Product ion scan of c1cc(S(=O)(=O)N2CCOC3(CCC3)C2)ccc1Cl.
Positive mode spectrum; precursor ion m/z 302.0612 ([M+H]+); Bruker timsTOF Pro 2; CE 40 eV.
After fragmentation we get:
- abundant, 30-100%: 96.081 [C6H10N+]	111.000 [C6H4Cl+]
- less abundant, 5-30%: 82.066 [C5H8N+]	84.082 [C5H10N+]	98.061 [C5H8NO+]	127.100 [C7H13NO+]	139.007	174.963 [C6H4ClO2S+]
- low abundance, 0-5%: 67.055 [C5H7+]	68.050 [C4H6N+]	69.071 [C5H9+]	75.024 [C6H3+]	81.058 [C5H7N+]	83.073 [C5H9N+]	94.065 [C6H8N+]	110.097 [C7H12N+]	126.092 [C7H12NO+]
